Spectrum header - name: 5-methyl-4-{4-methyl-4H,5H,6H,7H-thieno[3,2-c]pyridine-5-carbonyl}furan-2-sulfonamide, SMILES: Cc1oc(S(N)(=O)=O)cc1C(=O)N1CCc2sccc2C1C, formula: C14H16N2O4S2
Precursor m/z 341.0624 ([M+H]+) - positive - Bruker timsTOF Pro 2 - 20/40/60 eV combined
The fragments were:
S over 30%: 188.002 [C6H6NO4S+]. M 5 to 30%: 97.012 [C5H5S+]	137.043 [C8H9S+]	341.064 [C14H17N2O4S2+]. W up to 5%: 103.055	128.965 [C4HO3S+].
Ion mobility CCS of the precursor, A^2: 181.5
